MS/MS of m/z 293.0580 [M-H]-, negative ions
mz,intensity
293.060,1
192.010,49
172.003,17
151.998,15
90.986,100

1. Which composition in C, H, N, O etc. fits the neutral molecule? C11H13F3N2O2S
2. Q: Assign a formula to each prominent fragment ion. 192.010 C7H5F3NS-; 172.003 C7H4F2NS-; 151.998 C7H3FNS-
3. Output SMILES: CC(CO)NC(=O)CSc1ccc(C(F)(F)F)cn1
4. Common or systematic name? N-(1-hydroxypropan-2-yl)-2-{[5-(trifluoromethyl)pyridin-2-yl]sulfanyl}acetamide
5. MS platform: Bruker timsTOF Pro 2
6. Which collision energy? stepped 20/40/60 eV
7. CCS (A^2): 160.6
